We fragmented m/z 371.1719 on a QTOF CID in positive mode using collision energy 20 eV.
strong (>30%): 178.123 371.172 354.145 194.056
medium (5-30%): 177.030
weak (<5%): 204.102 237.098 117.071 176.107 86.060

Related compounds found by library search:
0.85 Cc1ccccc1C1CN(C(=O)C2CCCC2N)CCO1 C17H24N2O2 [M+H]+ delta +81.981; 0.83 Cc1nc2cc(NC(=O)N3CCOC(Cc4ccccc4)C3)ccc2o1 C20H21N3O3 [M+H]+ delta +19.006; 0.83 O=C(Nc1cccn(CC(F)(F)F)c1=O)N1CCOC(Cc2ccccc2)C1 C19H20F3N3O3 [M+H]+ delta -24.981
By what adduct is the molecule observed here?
[M+H]+
From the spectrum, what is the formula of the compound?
C19H22N4O4
Proposed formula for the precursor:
C19H23N4O4+
From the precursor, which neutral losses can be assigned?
H3N (ammonia) to 354.145
Double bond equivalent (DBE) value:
11
Inferred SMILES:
COc1ncc(NC(=O)N2CCOCC2Cc2ccccc2)cc1C(N)=O
Compound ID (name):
3-benzyl-N-(5-carbamoyl-6-methoxypyridin-3-yl)morpholine-4-carboxamide
